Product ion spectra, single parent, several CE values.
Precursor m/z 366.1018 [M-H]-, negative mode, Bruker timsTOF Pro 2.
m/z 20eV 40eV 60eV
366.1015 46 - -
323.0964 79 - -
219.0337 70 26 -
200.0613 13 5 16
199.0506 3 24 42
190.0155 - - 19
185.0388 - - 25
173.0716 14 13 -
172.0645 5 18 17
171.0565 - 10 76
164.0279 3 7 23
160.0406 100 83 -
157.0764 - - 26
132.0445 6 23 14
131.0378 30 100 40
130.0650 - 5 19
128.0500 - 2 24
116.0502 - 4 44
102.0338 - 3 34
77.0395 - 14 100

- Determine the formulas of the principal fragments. 199.0506 C11H7N2O2-; 173.0716 C10H9N2O-; 171.0565 C10H7N2O-; 164.0279 C9H7ClN-; 157.0764 C10H9N2-; 130.0650 C9H8N-; 128.0500 C9H6N-; 116.0502 C8H6N-
- Which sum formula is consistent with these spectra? C20H18ClN3O2
- Best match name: 5-chloro-N-(3-methyl-5-phenyl-1,2-oxazol-4-yl)-1,2,3,4-tetrahydroisoquinoline-2-carboxamide
- Best-matching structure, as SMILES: Cc1noc(-c2ccccc2)c1NC(=O)N1CCc2c(Cl)cccc2C1
